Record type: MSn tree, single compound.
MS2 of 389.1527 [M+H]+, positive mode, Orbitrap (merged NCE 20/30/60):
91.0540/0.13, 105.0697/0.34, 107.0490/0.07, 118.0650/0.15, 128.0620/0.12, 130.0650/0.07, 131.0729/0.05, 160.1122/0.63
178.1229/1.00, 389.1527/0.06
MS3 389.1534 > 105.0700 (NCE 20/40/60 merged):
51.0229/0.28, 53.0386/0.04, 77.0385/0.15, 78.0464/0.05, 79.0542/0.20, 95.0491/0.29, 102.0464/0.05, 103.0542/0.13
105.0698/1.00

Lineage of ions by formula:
C20H25N2O4S+ -(C12H16N2O4S)-> C8H9+
- Identify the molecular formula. C20H24N2O4S
- Which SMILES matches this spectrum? CC1CN(C(=O)NCc2ccc(S(C)(=O)=O)cc2)CC(c2ccccc2)O1
